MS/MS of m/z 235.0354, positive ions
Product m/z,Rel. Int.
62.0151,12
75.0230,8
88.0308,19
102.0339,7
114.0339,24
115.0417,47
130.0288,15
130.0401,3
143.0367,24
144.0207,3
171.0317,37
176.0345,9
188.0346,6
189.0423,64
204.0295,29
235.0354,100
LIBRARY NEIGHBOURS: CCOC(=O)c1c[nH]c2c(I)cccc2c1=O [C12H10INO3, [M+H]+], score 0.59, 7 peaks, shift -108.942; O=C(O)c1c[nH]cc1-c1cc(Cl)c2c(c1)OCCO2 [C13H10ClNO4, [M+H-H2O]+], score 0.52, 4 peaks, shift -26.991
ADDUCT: [M+H]+
NEUTRAL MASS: 234.0277
CANDIDATE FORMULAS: C10H6N2O5 (+1.9 ppm), C7H7FN2O6 (-3.0 ppm), C13H11ClS (+4.8 ppm); 14 CHNOPSFCl formulas within 5 ppm
FORMULA: C10H6N2O5
PRECURSOR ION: C10H7N2O5+
NEUTRAL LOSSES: NO2 (a nitro radical) to 189.0423
CLASS: Organoheterocyclic compounds > Quinolines and derivatives > Quinoline carboxylic acids
SMILES: O=C(O)c1c[nH]c2c([N+](=O)[O-])cccc2c1=O
INSTRUMENT: Orbitrap ID-X, MSn scans merged into one pseudo-MS2
COLLISION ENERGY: stepped or merged NCE 20/40/60
